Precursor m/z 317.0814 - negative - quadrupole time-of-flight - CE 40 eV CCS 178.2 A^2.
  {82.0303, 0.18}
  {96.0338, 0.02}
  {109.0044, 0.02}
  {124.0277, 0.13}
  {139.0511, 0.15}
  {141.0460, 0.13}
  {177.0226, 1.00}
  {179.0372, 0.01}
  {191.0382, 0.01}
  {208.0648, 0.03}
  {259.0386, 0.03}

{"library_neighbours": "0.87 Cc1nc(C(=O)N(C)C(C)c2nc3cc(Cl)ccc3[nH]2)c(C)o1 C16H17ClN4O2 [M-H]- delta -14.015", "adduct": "[M-H]-", "formula": "C15H15ClN4O2", "name": "N-[1-(5-chloro-1H-1,3-benzodiazol-2-yl)ethyl]-N,2-dimethyl-1,3-oxazole-4-carboxamide", "smiles": "Cc1nc(C(=O)N(C)C(C)c2nc3cc(Cl)ccc3[nH]2)co1"}
